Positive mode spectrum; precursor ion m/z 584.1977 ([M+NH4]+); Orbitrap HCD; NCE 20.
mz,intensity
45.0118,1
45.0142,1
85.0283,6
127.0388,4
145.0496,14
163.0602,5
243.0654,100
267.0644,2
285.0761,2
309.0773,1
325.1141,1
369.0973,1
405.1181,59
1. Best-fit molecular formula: C26H30O14
2. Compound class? 2-arylbenzofuran flavonoids
3. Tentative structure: OCC1OC(Oc2cc(O)cc(-c3cc4ccc(OC5OC(CO)C(O)C(O)C5O)cc4o3)c2)C(O)C(O)C1O
4. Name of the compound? Mulberroside F
